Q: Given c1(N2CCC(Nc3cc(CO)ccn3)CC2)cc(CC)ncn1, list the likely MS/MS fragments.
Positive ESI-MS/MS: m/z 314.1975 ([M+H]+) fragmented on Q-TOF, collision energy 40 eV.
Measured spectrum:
major (>30%) | 136.088	190.135
moderate (5-30%) | 162.103	163.089
minor (<5%) | 107.061	125.072	137.072	175.111	124.087
Ion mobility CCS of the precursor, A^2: 186.5
